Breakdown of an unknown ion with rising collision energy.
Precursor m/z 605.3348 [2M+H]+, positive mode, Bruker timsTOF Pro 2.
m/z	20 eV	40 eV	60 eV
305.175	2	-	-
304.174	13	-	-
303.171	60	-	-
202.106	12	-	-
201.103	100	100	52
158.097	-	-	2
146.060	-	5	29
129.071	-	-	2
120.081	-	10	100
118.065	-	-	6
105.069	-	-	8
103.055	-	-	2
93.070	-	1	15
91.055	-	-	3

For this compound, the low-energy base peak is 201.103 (C12H13N2O+) and the high-energy base peak is 120.081 (C8H10N+).
Q: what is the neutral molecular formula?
C17H22N2O3
Library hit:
1-({4-[(oxan-4-yloxy)methyl]phenyl}methyl)-3-(prop-2-yn-1-yl)urea
Which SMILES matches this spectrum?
C#CCNC(=O)NCc1ccc(COC2CCOCC2)cc1
